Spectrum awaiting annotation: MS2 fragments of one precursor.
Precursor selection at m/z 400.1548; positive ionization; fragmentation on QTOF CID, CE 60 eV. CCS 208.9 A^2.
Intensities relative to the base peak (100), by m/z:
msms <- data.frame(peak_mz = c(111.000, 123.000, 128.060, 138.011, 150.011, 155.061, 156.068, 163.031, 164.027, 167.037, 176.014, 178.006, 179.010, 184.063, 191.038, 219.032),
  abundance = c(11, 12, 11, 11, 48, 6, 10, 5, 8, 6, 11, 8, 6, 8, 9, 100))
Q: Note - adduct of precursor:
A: [M+H]+
Q: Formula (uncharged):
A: C20H22ClN5O2
Q: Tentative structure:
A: c1(C(=O)N2CCN(Cc3cc(C)on3)CC2)cn(-c2ccc(Cl)cc2)nc1C
